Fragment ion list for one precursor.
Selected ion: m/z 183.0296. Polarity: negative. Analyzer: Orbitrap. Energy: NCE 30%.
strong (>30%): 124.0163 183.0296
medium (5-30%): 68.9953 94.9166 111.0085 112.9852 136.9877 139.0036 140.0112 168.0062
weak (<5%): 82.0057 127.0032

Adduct [M-H]- -> M = 183.0296 + 1.0073 = 184.0369 Da
Entry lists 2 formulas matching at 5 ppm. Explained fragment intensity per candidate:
C6H10F2O2S -0.4 ppm, 77%
C8H8O5 -1.6 ppm, 81%
C8H8O5 accounts for the largest share of fragment intensity and is selected (-1.6 ppm, RDBE 5).
Which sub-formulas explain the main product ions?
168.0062 C7H4O5-, loss of a methyl radical (CH3)
140.0112 C6H4O4-, loss of C2H3O
139.0036 C6H3O4-, loss of C2H4O
124.0163 C6H4O3-, loss of C2H3O2
Which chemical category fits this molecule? Benzoic acids and derivatives
Organism(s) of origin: Haematoxylum campechianum, Paeonia emodi, Galphimia glauca, Combretum quadrangulare, among others
Top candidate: Methyl gallate, C8H8O5, SMILES COC(=O)c1cc(O)c(O)c(O)c1
